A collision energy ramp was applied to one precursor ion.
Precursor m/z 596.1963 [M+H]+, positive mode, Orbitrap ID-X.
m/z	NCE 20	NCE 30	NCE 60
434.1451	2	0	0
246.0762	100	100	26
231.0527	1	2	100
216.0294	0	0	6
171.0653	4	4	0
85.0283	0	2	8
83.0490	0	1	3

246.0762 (C13H12NO4+) is most intense at low collision energy but is overtaken by 231.0527 (C12H9NO4+) at high collision energy.
{"fragments": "246.0762 C13H12NO4+, 231.0527 C12H9NO4+", "formula": "C27H33NO14", "smiles": "COc1c2ccoc2nc2c(OC)c(OC3OC(C)C(O)C(OC4OC(CO)C(O)C(O)C4O)C3OC(C)=O)ccc12", "name": "Haplosidine"}
